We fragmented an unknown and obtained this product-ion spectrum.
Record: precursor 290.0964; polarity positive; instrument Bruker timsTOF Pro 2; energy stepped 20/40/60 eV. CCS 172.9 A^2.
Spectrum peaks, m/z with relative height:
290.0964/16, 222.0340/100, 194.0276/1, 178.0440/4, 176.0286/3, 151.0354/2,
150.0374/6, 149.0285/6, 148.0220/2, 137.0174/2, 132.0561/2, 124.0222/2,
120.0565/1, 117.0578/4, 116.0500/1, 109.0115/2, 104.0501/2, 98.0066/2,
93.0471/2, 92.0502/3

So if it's [M+H]+, the molecule itself is 290.0964 - 1.0073 = 289.0891 Da.
We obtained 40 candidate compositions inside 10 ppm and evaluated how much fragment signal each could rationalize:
C14H15N3O2S +2.2 ppm, 99%
C12H20NO3PS -3.6 ppm, 100%
C9H16ClN7S +5.1 ppm, 98%
C11H13F2N3O4 +5.9 ppm, 100%
Coverage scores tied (C14H15N3O2S, C11H13F2N3O4); formula set to C14H15N3O2S (+2.2 ppm, RDBE 9).
Fragment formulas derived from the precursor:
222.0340 C9H8N3O2S+, loss of C5H8
178.0440 C8H8N3S+, loss of C6H8O2
176.0286 C8H6N3S+, loss of C6H10O2
117.0578 C8H7N+, loss of C6H9N2O2S
Confirmed: O=C(O)c1cnc(C=Cc2ccnn2CC2CCC2)s1 (C14H15N3O2S).
